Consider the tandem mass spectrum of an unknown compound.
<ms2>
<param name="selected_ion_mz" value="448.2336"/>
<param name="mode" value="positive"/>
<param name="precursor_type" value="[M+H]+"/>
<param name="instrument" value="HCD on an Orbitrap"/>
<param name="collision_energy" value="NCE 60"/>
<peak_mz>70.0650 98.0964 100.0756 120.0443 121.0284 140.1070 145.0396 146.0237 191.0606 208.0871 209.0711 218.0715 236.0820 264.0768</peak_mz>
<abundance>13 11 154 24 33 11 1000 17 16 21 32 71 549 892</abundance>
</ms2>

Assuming [M+H]+, subtracting the adduct gives 448.2336 - 1.0073 = 447.2263 Da for the neutral.
Even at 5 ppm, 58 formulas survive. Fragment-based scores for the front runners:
C20H30ClN9O +0.3 ppm, 78%
C25H29N5O3 -1.6 ppm, 100%
C16H31FN9O3P -1.8 ppm, 100%
Candidate C25H29N5O3 preferred (-1.6 ppm, RDBE 14); candidates such as C16H31FN9O3P achieve the same coverage only with more heteroatom kinds.
Formulas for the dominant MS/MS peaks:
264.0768 C15H10N3O2+, loss of C10H20N2O
236.0820 C14H10N3O+, loss of C11H20N2O2
218.0715 C14H8N3+, loss of C11H22N2O3
209.0711 C13H9N2O+, loss of C12H21N3O2
145.0396 C8H5N2O+, loss of C17H25N3O2
100.0756 C5H10NO+, loss of C20H20N4O2; methylene-morpholinium
Spectrum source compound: C1CC(CN2CCOCC2)CN(C(=O)c2cccc(NC(=O)c3ccc4nc[nH]c4c3)c2)C1, C25H29N5O3.
